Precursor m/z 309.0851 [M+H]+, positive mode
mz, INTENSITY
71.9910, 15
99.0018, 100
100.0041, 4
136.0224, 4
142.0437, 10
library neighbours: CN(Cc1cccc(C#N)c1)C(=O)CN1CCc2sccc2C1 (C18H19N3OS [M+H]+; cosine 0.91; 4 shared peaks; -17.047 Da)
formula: C13H16N4OS2
precursor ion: C13H17N4OS2+
smiles: CSc1ccccc1NC(=O)CN(C)c1nnc(C)s1
instrument: Bruker timsTOF Pro 2
collision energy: 60 eV
